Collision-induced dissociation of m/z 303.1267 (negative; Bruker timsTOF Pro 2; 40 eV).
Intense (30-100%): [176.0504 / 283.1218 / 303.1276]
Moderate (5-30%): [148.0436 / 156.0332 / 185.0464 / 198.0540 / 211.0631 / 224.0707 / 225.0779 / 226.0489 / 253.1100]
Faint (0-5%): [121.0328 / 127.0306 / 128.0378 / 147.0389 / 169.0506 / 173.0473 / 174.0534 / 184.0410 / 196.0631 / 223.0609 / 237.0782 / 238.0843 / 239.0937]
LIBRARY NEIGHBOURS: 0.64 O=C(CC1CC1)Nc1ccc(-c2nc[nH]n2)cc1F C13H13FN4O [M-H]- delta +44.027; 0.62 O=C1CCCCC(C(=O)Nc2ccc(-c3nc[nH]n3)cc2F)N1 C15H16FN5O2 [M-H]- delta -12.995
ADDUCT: [M-H]-
NEUTRAL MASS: 304.1336
FORMULA: C15H17FN4O2
FRAGMENTS: 283.1218 C15H15N4O2-, 225.0779 C12H9N4O-, 211.0631 C11H7N4O-
GROUPS: amide, benzene ring, aryl fluoride
NAME: rac-(2R,3S)-2-ethyl-N-[2-fluoro-4-(1H-1,2,4-triazol-3-yl)phenyl]oxolane-3-carboxamide
SMILES: CCC1OCCC1C(=O)Nc1ccc(-c2nc[nH]n2)cc1F
